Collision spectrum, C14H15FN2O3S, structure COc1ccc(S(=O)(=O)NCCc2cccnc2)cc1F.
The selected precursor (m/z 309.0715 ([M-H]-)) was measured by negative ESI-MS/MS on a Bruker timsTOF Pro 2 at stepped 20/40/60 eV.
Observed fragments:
Ion m/z: 92.051 110.018 125.028 126.012 188.996 201.998 204.014 309.071
Height: 24 13 12 5 11 10 33 100
assignment: [C6H6N-] [C6H3FO-] - - - [C7H5FNO3S-] [C7H7FNO3S-] [C14H14FN2O3S-]
Collision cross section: 179.8
